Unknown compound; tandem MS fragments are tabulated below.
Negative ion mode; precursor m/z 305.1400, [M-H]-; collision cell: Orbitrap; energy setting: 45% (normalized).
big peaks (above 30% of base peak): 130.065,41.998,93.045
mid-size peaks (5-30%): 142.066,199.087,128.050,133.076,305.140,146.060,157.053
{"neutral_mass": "306.1481", "precursor_ion": "C18H17N4O-", "fragments": "199.087 C12H11N2O-; 157.053 C10H7NO-; 142.066 C10H8N-; 133.076 C8H9N2-; 130.065 C9H8N-; 128.050 C9H6N-; 93.045 C5H5N2-; 41.998 CNO-", "formula": "C18H18N4O", "rdbe": "12", "groups": "amide, aniline nitrogen, benzene ring, pyridine, indole", "smiles": "O=C(Cc1c[nH]c2ccccc12)NC1CN(c2ccccn2)C1", "name": "2-(1H-indol-3-yl)-N-[1-(pyridin-2-yl)azetidin-3-yl]acetamide"}
